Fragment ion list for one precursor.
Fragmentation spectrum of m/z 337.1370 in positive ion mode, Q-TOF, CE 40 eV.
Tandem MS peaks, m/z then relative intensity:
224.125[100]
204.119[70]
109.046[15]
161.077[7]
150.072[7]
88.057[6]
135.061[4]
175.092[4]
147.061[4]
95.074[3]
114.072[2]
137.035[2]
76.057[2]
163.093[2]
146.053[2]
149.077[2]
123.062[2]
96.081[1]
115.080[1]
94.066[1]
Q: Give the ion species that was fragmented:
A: [M+H]+
Q: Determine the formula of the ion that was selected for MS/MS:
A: C17H19F2N2O3+
Q: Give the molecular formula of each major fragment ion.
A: 224.125 C13H16F2N+; 161.077 C11H10F+
Q: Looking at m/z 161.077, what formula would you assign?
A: C11H10F+
Q: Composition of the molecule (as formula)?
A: C17H18F2N2O3
Q: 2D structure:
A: O=C(O)c1coc(CN2CCC(C(F)c3ccccc3F)CC2)n1
